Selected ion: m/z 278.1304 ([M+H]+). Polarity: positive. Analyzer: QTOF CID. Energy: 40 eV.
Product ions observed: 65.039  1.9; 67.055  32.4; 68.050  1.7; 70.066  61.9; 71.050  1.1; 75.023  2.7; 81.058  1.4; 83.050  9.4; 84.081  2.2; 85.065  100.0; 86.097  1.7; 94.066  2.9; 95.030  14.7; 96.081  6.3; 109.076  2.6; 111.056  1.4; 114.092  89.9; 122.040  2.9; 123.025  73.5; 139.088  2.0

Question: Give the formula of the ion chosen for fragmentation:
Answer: C14H17FN3O2+
Question: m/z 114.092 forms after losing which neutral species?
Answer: C8H5FN2O
Question: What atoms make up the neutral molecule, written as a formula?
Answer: C14H16FN3O2
Question: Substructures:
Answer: secondary amine, benzene ring, aryl fluoride
Question: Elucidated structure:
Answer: Fc1ccccc1-c1nc(CNC2CCCOC2)no1
